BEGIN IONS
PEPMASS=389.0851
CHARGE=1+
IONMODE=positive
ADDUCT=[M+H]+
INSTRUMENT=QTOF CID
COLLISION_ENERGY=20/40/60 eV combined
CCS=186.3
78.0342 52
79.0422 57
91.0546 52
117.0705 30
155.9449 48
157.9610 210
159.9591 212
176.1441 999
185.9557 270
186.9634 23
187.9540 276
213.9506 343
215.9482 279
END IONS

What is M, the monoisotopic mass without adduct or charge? 388.0786
What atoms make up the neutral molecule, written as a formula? C19H21BrN2O2
Write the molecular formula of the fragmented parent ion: C19H22BrN2O2+
Which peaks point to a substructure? 91.0546 = benzyl/tropylium
Q: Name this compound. 1-[2-(4-benzylpiperidin-1-yl)-2-oxoethyl]-5-bromo-1,2-dihydropyridin-2-one
Write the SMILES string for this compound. O=C(Cn1cc(Br)ccc1=O)N1CCC(Cc2ccccc2)CC1
